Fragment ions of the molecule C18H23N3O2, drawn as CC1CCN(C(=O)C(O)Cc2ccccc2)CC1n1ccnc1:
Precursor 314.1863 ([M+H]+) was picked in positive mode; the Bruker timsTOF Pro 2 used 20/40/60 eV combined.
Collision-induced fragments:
69.0454:4 69.0704:3 77.0392:4 79.0547:3 81.0703:3 82.0659:6 96.0813:4 98.0970:89 103.0547:14 121.0653:6 124.0761:5 142.0867:2 200.1435:2 228.1388:3 246.1494:41 314.1870:100
CCS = 168.6
